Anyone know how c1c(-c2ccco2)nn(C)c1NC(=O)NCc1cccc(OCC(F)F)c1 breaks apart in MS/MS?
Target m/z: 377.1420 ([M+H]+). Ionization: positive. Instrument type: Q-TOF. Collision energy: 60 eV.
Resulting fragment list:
ABUNDANT (above 30% of base peak):
92.0498 119.0610 162.0670
LESS ABUNDANT (5-30%):
68.0493 80.0494 105.0453 106.0522 109.0762 121.0401 135.0560 136.0871 149.0586 164.0821 190.0613
CCS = 186.8
